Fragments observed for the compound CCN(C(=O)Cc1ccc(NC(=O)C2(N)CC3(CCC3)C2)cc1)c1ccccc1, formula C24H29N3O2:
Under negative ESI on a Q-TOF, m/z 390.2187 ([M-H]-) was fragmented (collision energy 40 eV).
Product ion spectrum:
92.0510(4.5) [C6H6N-] 108.0460(7.1) [C6H6NO-] 118.0659(8.2) [C8H8N-] 120.0812(100.0) [C8H10N-] 182.0980(2.6) [C13H12N-] 253.1350(50.8) [C16H17N2O-] 322.1571(5.9) [C19H20N3O2-] 390.2197(4.7) [C24H28N3O2-]
